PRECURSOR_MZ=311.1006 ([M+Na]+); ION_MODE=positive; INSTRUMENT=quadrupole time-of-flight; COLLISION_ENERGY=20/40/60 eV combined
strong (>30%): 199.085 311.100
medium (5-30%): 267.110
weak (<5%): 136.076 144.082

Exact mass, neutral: 288.1110. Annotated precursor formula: C15H16N2NaO4+. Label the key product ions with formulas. 267.110 C14H16N2NaO2+; 199.085 C10H12N2NaO+. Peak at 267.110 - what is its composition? C14H16N2NaO2+. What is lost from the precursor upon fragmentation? CO2 (carbon dioxide) to 267.110. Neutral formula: C15H16N2O4. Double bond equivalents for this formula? 9. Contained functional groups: carboxylic acid, amide, benzene ring. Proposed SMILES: O=C(Nc1cccc(NC(=O)C2(C(=O)O)CC2)c1)C1CC1.
